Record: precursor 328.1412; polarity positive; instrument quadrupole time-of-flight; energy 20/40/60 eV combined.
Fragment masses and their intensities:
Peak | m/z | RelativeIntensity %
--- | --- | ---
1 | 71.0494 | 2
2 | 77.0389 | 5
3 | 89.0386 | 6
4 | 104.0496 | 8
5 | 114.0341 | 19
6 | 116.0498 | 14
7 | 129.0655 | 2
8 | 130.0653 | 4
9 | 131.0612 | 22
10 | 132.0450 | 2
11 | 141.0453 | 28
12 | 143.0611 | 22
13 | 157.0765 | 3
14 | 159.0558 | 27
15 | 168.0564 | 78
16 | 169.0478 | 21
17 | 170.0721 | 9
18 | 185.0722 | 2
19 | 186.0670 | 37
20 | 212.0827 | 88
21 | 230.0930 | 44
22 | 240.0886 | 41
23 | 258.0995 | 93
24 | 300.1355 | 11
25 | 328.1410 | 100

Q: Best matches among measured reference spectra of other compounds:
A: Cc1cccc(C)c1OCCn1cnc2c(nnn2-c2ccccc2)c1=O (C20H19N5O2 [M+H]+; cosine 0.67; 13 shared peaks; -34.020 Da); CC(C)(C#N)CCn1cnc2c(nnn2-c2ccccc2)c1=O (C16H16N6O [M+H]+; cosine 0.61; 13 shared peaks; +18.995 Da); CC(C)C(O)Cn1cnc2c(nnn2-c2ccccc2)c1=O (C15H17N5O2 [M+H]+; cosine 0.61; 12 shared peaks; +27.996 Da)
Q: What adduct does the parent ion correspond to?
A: [M+H]+
Q: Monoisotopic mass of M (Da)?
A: 327.1331
Q: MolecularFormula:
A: C16H17N5O3
Q: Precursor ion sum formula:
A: C16H18N5O3+
Q: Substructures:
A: benzene ring; pyrimidine
Q: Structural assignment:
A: O=c1c2nnn(-c3ccccc3)c2ncn1CCOC1CCOC1
